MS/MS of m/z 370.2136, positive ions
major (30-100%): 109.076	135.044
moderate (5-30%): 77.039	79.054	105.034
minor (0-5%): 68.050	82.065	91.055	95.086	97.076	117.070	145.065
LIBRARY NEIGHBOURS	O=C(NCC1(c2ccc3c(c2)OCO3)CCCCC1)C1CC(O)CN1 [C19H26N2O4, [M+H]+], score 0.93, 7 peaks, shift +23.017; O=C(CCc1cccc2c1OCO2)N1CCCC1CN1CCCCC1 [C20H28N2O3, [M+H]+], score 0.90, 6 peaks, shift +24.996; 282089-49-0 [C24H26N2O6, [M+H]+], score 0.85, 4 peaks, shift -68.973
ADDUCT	[M+H]+
FORMULA	C21H27N3O3
PRECURSOR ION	C21H28N3O3+
FRAGMENTS	135.044 C8H7O2+; 109.076 C6H9N2+; 105.034 C7H5O+; 95.086 C7H11+; 79.054 C6H7+; 77.039 C6H5+
DIAGNOSTIC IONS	77.039 = phenyl
SMILES	Cc1cc(C)n(CC(=O)NCC2(c3ccc4c(c3)OCO4)CCCCC2)n1
INSTRUMENT	Bruker timsTOF Pro 2
COLLISION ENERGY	60 eV
CCS	189.9
